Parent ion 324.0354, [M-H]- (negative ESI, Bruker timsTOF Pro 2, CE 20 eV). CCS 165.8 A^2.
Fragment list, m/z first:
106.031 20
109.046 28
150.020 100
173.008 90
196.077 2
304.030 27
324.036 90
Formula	C14H12FNO5S
Smiles	Cc1cccc(F)c1S(=O)(=O)Nc1ccc(C(=O)O)cc1O
